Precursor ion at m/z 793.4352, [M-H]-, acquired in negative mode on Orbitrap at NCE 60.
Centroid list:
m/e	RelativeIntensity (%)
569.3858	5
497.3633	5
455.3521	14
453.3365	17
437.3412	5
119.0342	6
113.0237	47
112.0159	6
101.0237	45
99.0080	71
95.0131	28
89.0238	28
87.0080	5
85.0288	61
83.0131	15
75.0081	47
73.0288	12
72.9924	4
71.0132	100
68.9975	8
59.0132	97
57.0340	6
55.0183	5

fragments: 113.0237 C5H5O3-, 101.0237 C4H5O3-, 99.0080 C4H3O3-, 95.0131 C5H3O2-, 85.0288 C4H5O2-, 75.0081 C2H3O3-, 71.0132 C3H3O2-, 59.0132 C2H3O2-
diagnostic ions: 113.0237 = hexuronic-acid or hexose ring fragment, 59.0132 = acetate or sugar cross-ring ion
formula: C42H66O14
class: Lipids and lipid-like molecules / Prenol lipids
np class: Terpenoids > Triterpenoids > Oleanane triterpenoids
smiles: CC1(C)CCC2(C(=O)O)CCC3(C)C(=CCC4C5(C)CCC(OC6OC(C(=O)O)C(O)C(O)C6OC6OC(CO)C(O)C(O)C6O)C(C)(C)C5CCC43C)C2C1
name: Zingibroside R1
main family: Araliaceae
